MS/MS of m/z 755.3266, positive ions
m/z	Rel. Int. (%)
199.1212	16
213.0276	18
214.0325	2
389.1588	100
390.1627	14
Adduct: [2M+Na]+
Formula: C20H22N4O3
Fragments: 389.1588 C20H22N4NaO3+; 213.0276 C9H6N2NaO3+; 199.1212 C11H16N2Na+
Smiles: Cc1ccccc1N1CCN(C(=O)Nc2cc(-c3ccoc3C)on2)CC1
Name: N-[5-(2-methylfuran-3-yl)-1,2-oxazol-3-yl]-4-(2-methylphenyl)piperazine-1-carboxamide
Instrument: Bruker timsTOF Pro 2
Collision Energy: 40 eV
Ccs: 289.3
